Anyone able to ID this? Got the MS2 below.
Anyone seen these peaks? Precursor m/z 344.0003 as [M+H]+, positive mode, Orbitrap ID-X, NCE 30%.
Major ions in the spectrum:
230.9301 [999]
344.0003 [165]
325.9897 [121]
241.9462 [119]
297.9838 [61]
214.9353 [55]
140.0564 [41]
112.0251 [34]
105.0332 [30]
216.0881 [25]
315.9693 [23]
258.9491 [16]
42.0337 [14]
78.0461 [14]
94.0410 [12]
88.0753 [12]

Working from [M+H]+: M = 344.0003 - 1.0073 = 342.9930 Da.
Allowing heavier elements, C10H10IN5O fits at 0.0 ppm (RDBE 8).
Fragment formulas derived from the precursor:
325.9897 C10H9IN5+, loss of water (H2O)
230.9301 C7H4IO+, loss of C3H7N5
214.9353 C7H4I+, loss of C3H7N5O
140.0564 C4H6N5O+, loss of C6H5I
112.0251 C2H2N5O+, loss of C8H9I
105.0332 C7H5O+, loss of C3H6IN5; benzoyl
The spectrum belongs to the C10H10IN5O compound CCn1nnc(NC(=O)c2ccccc2I)n1.
